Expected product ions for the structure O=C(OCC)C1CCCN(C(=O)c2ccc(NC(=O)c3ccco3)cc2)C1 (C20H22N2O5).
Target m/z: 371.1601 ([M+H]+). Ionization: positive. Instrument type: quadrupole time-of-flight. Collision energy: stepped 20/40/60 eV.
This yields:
above 30% of base peak: 121.0291 [C7H5O2+] / 214.0509 [C12H8NO3+]
5-30%: 95.0133 [C5H3O2+] / 371.1620 [C20H23N2O5+]
below 5%: 93.0340 [C6H5O+]
CCS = 192.0
